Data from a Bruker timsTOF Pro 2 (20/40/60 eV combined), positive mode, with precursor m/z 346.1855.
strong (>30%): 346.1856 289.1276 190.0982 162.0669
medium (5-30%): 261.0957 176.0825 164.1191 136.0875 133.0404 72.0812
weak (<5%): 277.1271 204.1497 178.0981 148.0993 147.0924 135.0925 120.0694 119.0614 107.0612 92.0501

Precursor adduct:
[M+H]+
Formula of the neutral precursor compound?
C15H22F3N5O
Structural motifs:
tertiary amine; aniline nitrogen; urea; pyridine; trifluoromethyl
Annotation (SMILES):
CN1CCCN(c2ccc(CNC(=O)NCC(F)(F)F)cn2)CC1
